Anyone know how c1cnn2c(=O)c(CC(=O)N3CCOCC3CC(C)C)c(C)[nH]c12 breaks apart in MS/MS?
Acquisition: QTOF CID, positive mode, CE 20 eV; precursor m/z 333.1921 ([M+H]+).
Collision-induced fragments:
strong (>30%): 144.1387 162.0667 190.0615
medium (5-30%): 333.1923
CCS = 181.9
